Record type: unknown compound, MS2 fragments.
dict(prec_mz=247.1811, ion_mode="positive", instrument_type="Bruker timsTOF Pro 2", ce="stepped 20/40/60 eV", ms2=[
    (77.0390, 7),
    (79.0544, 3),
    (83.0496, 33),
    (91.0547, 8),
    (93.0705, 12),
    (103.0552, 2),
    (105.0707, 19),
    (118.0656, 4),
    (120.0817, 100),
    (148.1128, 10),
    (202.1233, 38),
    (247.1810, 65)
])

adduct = [M+H]+
neutral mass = 246.1732
precursor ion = C15H23N2O+
fragments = 202.1233 C13H16NO+, 120.0817 C8H10N+, 105.0707 C8H9+, 93.0705 C7H9+, 83.0496 C5H7O+
neutral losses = C2H7N (dimethylamine or ethylamine) to 202.1233
diagnostic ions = 91.0547 = benzyl/tropylium, 77.0390 = phenyl
formula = C15H22N2O
rdbe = 6
groups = amide; tertiary amine; benzene ring
smiles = CC1CC1C(=O)NCc1ccccc1CN(C)C
